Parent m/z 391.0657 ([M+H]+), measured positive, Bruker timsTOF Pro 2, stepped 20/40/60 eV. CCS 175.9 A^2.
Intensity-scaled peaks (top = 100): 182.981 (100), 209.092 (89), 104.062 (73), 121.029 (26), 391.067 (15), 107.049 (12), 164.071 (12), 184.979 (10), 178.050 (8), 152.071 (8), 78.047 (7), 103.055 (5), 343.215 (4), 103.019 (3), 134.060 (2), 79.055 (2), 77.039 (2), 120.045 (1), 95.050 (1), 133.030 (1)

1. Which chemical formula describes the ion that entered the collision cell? C18H20BrN2O3+
2. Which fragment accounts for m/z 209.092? C10H13N2O3+
3. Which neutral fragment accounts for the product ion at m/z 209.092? C8H7Br
4. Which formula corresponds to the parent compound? C18H19BrN2O3
5. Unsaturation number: 10
6. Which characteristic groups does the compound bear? amide, benzene ring, aryl bromide
7. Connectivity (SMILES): CNC(=O)c1ccc(OCC(=O)NC(C)c2ccc(Br)cc2)cc1
8. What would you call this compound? 4-({[1-(4-bromophenyl)ethyl]carbamoyl}methoxy)-N-methylbenzamide
